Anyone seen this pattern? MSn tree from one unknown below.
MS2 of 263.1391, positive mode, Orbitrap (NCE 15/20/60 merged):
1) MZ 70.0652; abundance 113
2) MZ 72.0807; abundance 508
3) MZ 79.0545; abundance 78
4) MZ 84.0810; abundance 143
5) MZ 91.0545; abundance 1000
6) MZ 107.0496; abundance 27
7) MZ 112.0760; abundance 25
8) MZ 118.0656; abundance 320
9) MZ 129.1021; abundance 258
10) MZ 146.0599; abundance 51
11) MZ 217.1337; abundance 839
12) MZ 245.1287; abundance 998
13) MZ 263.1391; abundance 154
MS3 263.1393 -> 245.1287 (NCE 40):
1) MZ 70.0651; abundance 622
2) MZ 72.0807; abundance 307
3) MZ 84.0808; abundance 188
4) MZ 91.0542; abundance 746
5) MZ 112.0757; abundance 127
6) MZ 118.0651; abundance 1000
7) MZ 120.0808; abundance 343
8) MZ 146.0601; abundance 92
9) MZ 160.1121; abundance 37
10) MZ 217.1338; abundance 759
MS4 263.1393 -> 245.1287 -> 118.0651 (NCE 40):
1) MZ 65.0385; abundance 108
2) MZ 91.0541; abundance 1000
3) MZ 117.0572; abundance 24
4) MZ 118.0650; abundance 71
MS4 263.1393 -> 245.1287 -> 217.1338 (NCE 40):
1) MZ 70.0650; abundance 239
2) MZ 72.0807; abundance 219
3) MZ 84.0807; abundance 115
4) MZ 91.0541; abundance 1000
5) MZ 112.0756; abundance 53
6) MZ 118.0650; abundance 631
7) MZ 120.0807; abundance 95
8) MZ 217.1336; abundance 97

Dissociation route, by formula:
C14H19N2O3+ -(H2O)-> C14H17N2O2+ -(C6H9NO2)-> C8H8N+
C14H19N2O3+ -(H2O)-> C14H17N2O2+ -(CO)-> C13H17N2O+
ADDUCT: [M+H]+
FORMULA: C14H18N2O3
SMILES: O=C(NCC(=O)N1CCCC1)C(O)c1ccccc1
